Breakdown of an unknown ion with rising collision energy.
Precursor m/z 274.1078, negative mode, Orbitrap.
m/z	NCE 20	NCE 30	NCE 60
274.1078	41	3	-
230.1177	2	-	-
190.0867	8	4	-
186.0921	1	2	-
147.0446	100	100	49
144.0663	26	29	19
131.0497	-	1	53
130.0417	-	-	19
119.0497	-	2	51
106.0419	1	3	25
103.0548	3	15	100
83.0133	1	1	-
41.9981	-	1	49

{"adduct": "[M-H]-", "fragments": "144.0663 C6H10NO3-; 131.0497 C9H7O-; 130.0417 C9H6O-; 119.0497 C8H7O-; 103.0548 C8H7-; 41.9981 CNO-", "formula": "C15H17NO4", "smiles": "O=C(O)CC1CN(C(=O)C2Cc3ccccc32)CCO1"}
